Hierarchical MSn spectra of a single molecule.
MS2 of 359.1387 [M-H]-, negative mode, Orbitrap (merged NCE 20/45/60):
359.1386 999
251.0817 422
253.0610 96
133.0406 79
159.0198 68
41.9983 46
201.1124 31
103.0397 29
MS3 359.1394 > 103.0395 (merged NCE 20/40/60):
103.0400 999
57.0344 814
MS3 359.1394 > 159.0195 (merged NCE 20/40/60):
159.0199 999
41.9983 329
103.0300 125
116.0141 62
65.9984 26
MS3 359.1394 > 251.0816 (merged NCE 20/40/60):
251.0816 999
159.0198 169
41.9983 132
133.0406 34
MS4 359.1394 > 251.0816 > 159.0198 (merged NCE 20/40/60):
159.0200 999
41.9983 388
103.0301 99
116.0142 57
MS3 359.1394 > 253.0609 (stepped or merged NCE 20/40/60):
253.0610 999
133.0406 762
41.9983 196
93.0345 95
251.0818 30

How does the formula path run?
C22H19N2O3- -(C14H16O)-> C8H3N2O2-
C22H19N2O3- -(C7H8O)-> C15H11N2O2- -(C7H8)-> C8H3N2O2-
C22H19N2O3- -(C8H10)-> C14H9N2O3-
Question: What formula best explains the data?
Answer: C22H20N2O3
Question: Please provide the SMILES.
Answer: COc1ccccc1C(=O)Nc1cccc(NC(=O)c2cccc(C)c2)c1
